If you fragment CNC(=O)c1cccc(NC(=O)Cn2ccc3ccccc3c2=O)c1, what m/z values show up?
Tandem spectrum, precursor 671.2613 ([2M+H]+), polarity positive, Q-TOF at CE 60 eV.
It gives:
mz,intensity,formula
186.0555,940,C11H8NO2+
158.0607,999,C10H8NO+
128.0488,59,C9H6N+
CCS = 246.9
